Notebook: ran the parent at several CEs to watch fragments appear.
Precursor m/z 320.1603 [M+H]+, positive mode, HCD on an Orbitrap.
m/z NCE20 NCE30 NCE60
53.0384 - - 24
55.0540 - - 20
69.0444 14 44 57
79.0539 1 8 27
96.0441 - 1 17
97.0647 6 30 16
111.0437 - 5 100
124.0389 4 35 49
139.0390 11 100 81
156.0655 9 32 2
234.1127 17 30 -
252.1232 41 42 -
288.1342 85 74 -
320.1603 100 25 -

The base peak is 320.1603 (C16H22N3O4+) when the collision energy is low and 111.0437 (C6H7O2+) when it is high.
Q: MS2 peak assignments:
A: 288.1342 C15H18N3O3+, 252.1232 C13H18NO4+, 234.1127 C13H16NO3+, 156.0655 C7H10NO3+, 139.0390 C7H7O3+, 124.0389 C6H6NO2+, 111.0437 C6H7O2+, 97.0647 C6H9O+
Q: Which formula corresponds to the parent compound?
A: C16H21N3O4
Q: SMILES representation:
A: COCc1ccc(C(=O)NC2CC(Cn3ccnc3)CC2O)o1
